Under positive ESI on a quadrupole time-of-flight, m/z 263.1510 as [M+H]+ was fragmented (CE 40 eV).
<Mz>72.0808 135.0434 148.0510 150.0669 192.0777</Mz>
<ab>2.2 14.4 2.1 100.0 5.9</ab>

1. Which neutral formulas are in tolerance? C10H19FN4O3 (-1.5 ppm), C13H18N4O2 (+2.9 ppm), C11H23N2O3P (-3.5 ppm), C8H19ClN8 (+6.1 ppm), C8H18F4N4O (+7.8 ppm); 8 CHNOPSFCl formulas within 10 ppm
2. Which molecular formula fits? C13H18N4O2
3. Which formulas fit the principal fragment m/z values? 192.0777 C9H10N3O2+, 150.0669 C7H8N3O+
4. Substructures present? amide; urea; pyridine; pyrrolidine
5. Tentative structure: C(C)(=O)N(C)c1ccc(NC(=O)N2CCCC2)cn1
